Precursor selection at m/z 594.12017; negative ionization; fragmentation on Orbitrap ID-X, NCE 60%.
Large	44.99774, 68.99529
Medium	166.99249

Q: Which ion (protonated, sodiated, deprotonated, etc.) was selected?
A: [M+HCOO]-
Q: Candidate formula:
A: C24H21F6NO7
Q: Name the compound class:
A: Benzodioxoles
Q: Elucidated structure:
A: O=C(OC(C(F)(F)F)C(F)(F)F)N1CCC(C(O)(c2ccc3c(c2)OCO3)c2ccc3c(c2)OCO3)CC1
Q: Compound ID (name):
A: KML-29
